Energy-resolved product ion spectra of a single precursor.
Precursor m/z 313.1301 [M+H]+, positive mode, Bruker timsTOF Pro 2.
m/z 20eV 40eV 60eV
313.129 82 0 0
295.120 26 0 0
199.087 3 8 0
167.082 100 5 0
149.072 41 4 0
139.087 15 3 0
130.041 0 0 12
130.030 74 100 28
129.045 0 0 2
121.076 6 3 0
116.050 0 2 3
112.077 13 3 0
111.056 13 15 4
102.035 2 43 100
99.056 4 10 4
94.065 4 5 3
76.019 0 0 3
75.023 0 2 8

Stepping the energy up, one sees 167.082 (C8H11N2O2+) lose its lead to 102.035 (C7H4N+).
1. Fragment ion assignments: 295.120 C16H15N4O2+, 167.082 C8H11N2O2+, 149.072 C8H9N2O+, 139.087 C7H11N2O+, 130.030 C8H4NO+, 111.056 C5H7N2O+, 102.035 C7H4N+
2. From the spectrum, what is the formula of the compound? C16H16N4O3
3. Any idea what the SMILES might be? Cn1cc(OC2COCC2NC(=O)c2ccc(C#N)cc2)cn1
